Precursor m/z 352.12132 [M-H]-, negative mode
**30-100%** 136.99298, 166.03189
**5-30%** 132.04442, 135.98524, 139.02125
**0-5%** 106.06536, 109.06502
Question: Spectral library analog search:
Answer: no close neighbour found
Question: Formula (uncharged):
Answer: C17H23NO5S
Question: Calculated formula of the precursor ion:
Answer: C17H22NO5S-
Question: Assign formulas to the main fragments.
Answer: 166.03189 C8H8NOS-, 136.99298 C6H3NOS-, 132.04442 C8H6NO-
Question: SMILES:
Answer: CCCc1cc(C(=O)OC)c(NC(=O)C2CCCCC2C(=O)O)s1
Question: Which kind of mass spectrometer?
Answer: Orbitrap ID-X
Question: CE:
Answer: 60% (normalized)
